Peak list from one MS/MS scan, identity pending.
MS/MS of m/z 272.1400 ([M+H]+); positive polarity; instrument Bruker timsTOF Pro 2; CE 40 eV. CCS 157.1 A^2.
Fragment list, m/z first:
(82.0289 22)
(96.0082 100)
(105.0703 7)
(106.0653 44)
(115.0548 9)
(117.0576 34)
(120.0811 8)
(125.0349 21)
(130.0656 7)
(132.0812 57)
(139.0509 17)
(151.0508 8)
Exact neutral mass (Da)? 271.1321
Which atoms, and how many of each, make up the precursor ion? C15H18N3O2+
Interpreted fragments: 139.0509 C6H7N2O2+, 132.0812 C9H10N+, 125.0349 C5H5N2O2+, 117.0576 C8H7N+, 115.0548 C9H7+, 106.0653 C7H8N+, 96.0082 C4H2NO2+, 82.0289 C4H4NO+
Note: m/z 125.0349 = C5H5N2O2+
How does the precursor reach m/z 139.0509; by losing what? C9H11N
Formula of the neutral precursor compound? C15H17N3O2
Unsaturation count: 9
What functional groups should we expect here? amide; aniline nitrogen; benzene ring
Deduced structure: O=C(c1ccon1)N1CCCN(c2ccccc2)CC1
Putative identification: 1-(1,2-oxazole-3-carbonyl)-4-phenyl-1,4-diazepane
